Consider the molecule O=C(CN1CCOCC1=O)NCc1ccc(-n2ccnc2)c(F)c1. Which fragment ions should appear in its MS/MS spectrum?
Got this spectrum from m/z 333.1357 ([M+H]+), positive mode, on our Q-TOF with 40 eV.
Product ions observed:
(86.061 34) (114.055 38) (142.050 7) (148.056 31) (162.060 2) (163.067 2) (175.067 100) (176.075 70) (190.078 7) (192.094 87) (202.078 4) (204.094 4) (218.073 20) (333.137 20)
Ion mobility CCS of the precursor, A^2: 180.5
